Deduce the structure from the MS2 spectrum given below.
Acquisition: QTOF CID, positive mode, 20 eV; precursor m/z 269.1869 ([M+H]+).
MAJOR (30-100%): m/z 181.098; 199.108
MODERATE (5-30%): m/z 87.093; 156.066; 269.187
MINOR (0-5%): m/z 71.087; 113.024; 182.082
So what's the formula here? C14H24N2O3. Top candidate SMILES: CCC(C)(C)N1CCN(C(=O)C2CC2C(=O)O)CC1.
